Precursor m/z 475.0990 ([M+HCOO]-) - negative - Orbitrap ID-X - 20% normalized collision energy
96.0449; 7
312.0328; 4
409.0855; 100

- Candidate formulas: C21H17ClF2N4O2 (0.0 ppm), C13H18N8O7S (-2.6 ppm), C12H26Cl2F2N4O4S (-2.8 ppm), C21H22N2O4S2 (-3.0 ppm), C10H19ClF4N6O6 (+4.0 ppm); 148 CHNOPSFCl formulas within 5 ppm
- What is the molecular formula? C21H17ClF2N4O2
- Annotation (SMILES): C=CC(=O)N1CCN(c2ncnc3c(F)c(-c4c(O)cccc4F)c(Cl)cc23)CC1
